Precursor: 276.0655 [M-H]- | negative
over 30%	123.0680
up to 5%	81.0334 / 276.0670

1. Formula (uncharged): C12H12ClN5O
2. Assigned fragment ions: 123.0680 C5H7N4-
3. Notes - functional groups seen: urea; benzene ring; aryl chloride
4. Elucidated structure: O=C(Nc1ccccc1Cl)N1CCn2cnnc2C1
5. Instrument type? Orbitrap ID-X
6. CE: NCE 20%
